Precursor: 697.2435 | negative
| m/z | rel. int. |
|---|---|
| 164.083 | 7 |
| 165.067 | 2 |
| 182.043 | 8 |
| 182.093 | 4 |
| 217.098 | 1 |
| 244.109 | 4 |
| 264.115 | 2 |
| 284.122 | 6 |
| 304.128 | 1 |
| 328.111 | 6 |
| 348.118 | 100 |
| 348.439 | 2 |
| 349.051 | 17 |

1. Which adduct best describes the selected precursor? [2M-H]-
2. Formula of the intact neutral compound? C14H18F3N3O4
3. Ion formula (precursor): C28H35F6N6O8-
4. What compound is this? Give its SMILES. CC(C)c1noc(CCC(=O)N2CC(C(=O)O)C(C(F)(F)F)C2)n1
5. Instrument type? Bruker timsTOF Pro 2
6. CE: 40 eV
7. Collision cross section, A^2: 248.7
